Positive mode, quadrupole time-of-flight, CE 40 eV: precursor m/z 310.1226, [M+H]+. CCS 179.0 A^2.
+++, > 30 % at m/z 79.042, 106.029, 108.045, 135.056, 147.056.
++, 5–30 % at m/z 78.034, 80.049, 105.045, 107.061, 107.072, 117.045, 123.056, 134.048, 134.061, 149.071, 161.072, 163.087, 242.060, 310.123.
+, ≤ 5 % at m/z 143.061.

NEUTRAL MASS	309.1147
PRECURSOR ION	C14H20N3O3S+
FRAGMENTS	147.056 C8H7N2O+; 135.056 C7H7N2O+; 108.045 C6H6NO+; 106.029 C6H4NO+; 79.042 C5H5N+
FORMULA	C14H19N3O3S
SMILES	O=C(c1cccnc1)N1CC(S(=O)(=O)NC2CCCC2)C1
NAME	N-cyclopentyl-1-(pyridine-3-carbonyl)azetidine-3-sulfonamide
